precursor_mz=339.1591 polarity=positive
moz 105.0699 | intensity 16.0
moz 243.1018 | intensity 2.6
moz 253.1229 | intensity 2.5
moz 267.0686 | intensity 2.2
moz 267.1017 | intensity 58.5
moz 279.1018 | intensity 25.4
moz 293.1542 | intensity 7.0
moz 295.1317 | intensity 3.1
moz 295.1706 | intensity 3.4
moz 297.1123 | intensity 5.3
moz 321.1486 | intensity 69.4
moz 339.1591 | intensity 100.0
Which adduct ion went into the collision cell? [M+H-H2O]+
Proposed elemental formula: C21H24O5
Peak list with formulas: 321.1486 C21H21O3+, 279.1018 C18H15O3+, 267.1017 C17H15O3+
How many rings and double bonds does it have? 10
Superclass/class: Stilbenes
Give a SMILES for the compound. COc1cc(CCc2ccccc2)c(C(=O)O)c2c1CC(C(C)(C)O)O2
Instrument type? Orbitrap ID-X
Energy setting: NCE 20
